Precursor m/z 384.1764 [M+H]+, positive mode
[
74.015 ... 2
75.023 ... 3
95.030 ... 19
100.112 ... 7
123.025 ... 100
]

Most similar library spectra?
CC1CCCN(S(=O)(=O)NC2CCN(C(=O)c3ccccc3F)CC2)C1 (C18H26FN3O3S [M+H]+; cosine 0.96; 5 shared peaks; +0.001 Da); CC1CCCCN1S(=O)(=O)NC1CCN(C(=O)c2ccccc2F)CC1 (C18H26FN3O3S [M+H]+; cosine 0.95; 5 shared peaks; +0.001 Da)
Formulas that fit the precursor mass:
C18H26FN3O3S (+3.2 ppm), C17H34ClNO2S2 (-7.4 ppm), C19H27FNO4P (+7.7 ppm), C16H26ClN7S (+8.4 ppm); 75 CHNOPSFCl formulas within 10 ppm
Give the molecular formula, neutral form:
C18H26FN3O3S
Top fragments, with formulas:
123.025 C7H4FO+; 100.112 C6H14N+; 95.030 C6H4F+; 75.023 C6H3+
Output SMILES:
O=C(c1ccccc1F)N1CCC(NS(=O)(=O)N2CCCCCC2)CC1
Which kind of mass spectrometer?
Bruker timsTOF Pro 2
Energy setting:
60 eV
Collision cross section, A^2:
187.8
